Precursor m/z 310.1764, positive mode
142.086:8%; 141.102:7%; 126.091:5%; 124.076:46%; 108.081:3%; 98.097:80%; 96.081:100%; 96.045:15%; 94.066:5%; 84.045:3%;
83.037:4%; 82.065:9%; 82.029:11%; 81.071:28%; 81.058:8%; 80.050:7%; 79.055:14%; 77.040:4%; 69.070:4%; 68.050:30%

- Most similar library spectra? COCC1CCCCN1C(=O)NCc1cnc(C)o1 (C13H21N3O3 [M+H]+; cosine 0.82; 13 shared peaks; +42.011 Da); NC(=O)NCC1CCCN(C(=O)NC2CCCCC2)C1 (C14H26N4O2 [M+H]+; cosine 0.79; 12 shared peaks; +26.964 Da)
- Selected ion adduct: [M+H]+
- Neutral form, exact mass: 309.1689
- Which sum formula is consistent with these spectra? C15H23N3O4
- Assign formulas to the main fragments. 124.076 C7H10NO+; 98.097 C6H12N+; 96.081 C6H10N+; 81.071 C6H9+; 68.050 C4H6N+
- SMILES: CC1CC(C(=O)O)CN(C(=O)NC2CC(=O)N(C3CC3)C2)C1
- Instrument: Bruker timsTOF Pro 2
- Which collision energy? 60 eV
- CCS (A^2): 171.6
